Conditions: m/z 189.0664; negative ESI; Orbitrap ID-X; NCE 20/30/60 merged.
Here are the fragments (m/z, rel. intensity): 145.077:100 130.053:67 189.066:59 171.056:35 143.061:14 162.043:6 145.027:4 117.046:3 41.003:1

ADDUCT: [M-H]-
FORMULA: C10H10N2O2
FRAGMENTS: 171.056 C10H7N2O-, 145.077 C9H9N2-, 130.053 C8H6N2-
GROUPS: carboxylic acid, benzene ring, imidazole
NAME: Procodazole
SMILES: O=C(O)CCc1nc2ccccc2[nH]1
